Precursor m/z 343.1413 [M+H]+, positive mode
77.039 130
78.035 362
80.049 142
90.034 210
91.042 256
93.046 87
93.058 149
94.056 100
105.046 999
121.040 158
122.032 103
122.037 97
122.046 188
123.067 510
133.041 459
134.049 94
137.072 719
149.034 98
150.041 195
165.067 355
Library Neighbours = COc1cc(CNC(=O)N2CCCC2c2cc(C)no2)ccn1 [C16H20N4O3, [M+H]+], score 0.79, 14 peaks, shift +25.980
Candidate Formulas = C20H17F3N2 (-1.1 ppm), C17H24ClFN2S (+2.2 ppm), C17H18N4O4 (+3.6 ppm), C12H24F2N4OS2 (-5.7 ppm); 67 CHNOPSFCl formulas within 10 ppm
Formula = C17H18N4O4
Fragments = 165.067 C8H9N2O2+, 137.072 C7H9N2O+, 105.046 C6H5N2+, 91.042 C6H5N+, 78.035 C5H4N+
Diagnostic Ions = 77.039 = phenyl
Smiles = COc1cc(CNc2nc(-c3ccc(OC)c(OC)c3)no2)ccn1
Instrument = Bruker timsTOF Pro 2
Collision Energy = 60 eV
Ccs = 196.2
